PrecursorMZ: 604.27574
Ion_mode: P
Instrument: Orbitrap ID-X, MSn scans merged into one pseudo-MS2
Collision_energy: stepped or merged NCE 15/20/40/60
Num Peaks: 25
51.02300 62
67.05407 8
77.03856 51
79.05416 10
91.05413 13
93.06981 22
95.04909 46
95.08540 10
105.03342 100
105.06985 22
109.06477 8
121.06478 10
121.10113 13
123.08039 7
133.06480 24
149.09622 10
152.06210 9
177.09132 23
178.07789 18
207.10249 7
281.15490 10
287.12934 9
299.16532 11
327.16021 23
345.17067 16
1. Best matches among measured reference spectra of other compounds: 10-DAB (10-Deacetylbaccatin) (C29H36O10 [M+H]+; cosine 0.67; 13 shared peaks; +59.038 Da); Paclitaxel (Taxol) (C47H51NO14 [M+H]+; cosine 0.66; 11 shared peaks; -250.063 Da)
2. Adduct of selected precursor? [M+NH4]+
3. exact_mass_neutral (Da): 586.2414
4. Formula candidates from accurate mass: C31H38O11 (+0.9 ppm), C22H44Cl2N8O2S2 (+2.3 ppm), C31H37F6O2P (-2.8 ppm), C26H47ClO8S2 (+3.1 ppm), C24H40F6O7S (+3.4 ppm); 293 CHNOPSFCl formulas within 5 ppm
5. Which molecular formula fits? C31H38O11
6. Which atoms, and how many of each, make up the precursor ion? C31H42NO11+
7. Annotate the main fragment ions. 133.06480 C9H9O+, 105.03342 C7H5O+, 95.04909 C6H7O+, 77.03856 C6H5+, 51.02300 C4H3+
